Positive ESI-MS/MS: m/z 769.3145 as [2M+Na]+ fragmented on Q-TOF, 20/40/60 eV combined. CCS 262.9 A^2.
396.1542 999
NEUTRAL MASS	373.1638
FORMULA	C19H23N3O5
PRECURSOR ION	C38H46N6NaO10+
RDBE	10
